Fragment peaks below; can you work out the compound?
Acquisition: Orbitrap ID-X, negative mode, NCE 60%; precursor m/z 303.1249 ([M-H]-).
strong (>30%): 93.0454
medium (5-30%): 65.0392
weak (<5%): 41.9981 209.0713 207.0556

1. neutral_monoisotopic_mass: 304.1324
2. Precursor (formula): C18H15N4O-
3. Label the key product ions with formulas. 93.0454 C5H5N2-
4. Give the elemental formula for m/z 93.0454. C5H5N2-
5. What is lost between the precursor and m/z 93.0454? C13H10N2O
6. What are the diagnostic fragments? 41.9981 = cyanate
7. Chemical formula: C18H16N4O
8. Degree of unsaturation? 13
9. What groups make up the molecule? amide; benzene ring; pyridine
10. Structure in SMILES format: c1cc(NC(=O)c2ccnnc2C)ccc1Cc1ccncc1
